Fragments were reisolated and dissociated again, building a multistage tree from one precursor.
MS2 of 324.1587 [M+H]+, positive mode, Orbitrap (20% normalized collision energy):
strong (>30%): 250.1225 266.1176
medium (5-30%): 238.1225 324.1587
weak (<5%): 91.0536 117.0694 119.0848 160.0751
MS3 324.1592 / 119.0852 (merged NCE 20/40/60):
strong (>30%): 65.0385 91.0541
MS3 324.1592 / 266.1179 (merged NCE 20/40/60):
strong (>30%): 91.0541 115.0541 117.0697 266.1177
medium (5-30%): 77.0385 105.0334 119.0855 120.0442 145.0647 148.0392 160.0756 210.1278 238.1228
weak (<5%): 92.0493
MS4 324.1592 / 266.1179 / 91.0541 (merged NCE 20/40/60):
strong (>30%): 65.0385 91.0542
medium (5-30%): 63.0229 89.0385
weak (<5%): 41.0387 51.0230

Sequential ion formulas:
C20H22NO3+, minus C11H11NO3 gives C9H11+
C20H22NO3+, minus C3H6O gives C17H16NO2+, minus C10H9NO2 gives C7H7+
Formula: C20H21NO3
Smiles: O=C(Nc1cccc(C2OCCCO2)c1)C1(c2ccccc2)CC1
